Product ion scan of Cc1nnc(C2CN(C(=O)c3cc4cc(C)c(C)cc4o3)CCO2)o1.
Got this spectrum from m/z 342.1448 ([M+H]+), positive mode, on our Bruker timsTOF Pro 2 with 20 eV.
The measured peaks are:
- over 30%: 168.0770, 173.0601, 216.1027, 342.1451
- 5 to 30%: 196.0719, 258.1127
